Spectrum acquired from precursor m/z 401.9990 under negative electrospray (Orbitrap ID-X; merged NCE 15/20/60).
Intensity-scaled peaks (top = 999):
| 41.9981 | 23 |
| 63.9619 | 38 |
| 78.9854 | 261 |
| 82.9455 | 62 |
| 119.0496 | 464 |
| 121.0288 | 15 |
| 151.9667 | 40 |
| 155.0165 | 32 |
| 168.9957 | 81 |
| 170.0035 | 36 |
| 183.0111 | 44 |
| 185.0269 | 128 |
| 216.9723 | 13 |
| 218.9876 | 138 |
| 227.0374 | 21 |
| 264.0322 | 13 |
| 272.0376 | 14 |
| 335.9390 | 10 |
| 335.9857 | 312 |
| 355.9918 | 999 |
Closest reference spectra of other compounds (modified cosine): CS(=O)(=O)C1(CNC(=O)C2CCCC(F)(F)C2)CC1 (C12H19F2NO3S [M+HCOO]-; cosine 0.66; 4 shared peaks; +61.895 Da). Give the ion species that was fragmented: [M+HCOO]-. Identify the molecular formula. C12H14Cl2FNO4S. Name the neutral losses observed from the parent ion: CH2O2 (formic acid from the adduct) to 355.9918. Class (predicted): Benzenesulfonyl compounds. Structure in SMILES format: CS(=O)(=O)c1ccc(C(O)C(CF)NC(=O)C(Cl)Cl)cc1. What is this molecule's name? Florfenicol.
